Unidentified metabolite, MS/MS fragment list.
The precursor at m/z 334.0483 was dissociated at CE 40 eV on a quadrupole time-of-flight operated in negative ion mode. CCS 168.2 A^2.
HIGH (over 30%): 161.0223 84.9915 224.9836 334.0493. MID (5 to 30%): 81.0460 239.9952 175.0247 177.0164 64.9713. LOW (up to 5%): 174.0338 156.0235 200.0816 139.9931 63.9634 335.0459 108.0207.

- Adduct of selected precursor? [M-H]-
- Neutral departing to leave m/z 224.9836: C5H7N3
- Identify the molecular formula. C12H12F3N3O3S
- Proposed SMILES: Cn1nccc1CNS(=O)(=O)c1ccc(OC(F)(F)F)cc1
- Which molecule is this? N-[(1-methyl-1H-pyrazol-5-yl)methyl]-4-(trifluoromethoxy)benzene-1-sulfonamide
